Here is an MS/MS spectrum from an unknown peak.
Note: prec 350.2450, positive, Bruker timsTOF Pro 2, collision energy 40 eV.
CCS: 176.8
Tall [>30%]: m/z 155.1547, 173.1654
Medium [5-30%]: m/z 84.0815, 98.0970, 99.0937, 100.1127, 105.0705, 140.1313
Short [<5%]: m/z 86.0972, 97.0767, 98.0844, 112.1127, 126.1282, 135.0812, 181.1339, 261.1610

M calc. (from [M+H]+): 350.2450 - 1.0073 = 349.2377 Da
Filtering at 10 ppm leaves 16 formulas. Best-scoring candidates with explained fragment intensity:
C12H31N9OS +1.4 ppm, 90%
C19H31N3O3 +3.4 ppm, 98%
C14H32ClN7O +5.8 ppm, 88%
C13H32N7O2P +6.3 ppm, 90%
C12H28FN9O2 +7.8 ppm, 90%
Taking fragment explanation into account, C19H31N3O3 ranks highest (+3.4 ppm; RDBE 6).
Explained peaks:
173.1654 C9H21N2O+, loss of C10H11NO2
155.1547 C9H19N2+, loss of C10H13NO3
140.1313 C8H16N2+, loss of C11H16NO3
105.0705 C8H9+, loss of C11H23N3O3
100.1127 C6H14N+, loss of C13H18N2O3
98.0970 C6H12N+, loss of C13H20N2O3
84.0815 C5H10N+, loss of C14H22N2O3
The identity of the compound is COCc1cccc(CNC(=O)N2CCN(CC(C)(C)O)C(C)C2)c1, formula C19H31N3O3.
